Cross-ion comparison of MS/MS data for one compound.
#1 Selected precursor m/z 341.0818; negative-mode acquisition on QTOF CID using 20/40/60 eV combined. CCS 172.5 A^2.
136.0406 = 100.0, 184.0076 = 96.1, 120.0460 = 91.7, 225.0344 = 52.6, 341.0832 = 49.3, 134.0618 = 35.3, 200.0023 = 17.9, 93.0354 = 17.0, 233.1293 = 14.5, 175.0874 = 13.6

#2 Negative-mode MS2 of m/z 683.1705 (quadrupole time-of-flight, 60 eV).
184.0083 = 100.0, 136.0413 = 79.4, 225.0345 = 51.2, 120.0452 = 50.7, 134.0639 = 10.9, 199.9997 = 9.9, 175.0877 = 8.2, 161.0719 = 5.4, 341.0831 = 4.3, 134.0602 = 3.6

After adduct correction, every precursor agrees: 342.0891 from 341.0818 as [M-H]-; 342.0889 from 683.1705 as [2M-H]-.
- Proposed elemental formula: C14H18N2O6S
- Assign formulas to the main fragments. from the [2M-H]- precursor, 184.0083 C7H6NO3S-, 134.0639 C5H12NOS-, 120.0452 C7H6NO-
- What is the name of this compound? 4-(4-carbamoylbenzenesulfonyl)-6,6-dimethylmorpholine-3-carboxylic acid
- Connectivity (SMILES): CC1(C)CN(S(=O)(=O)c2ccc(C(N)=O)cc2)C(C(=O)O)CO1
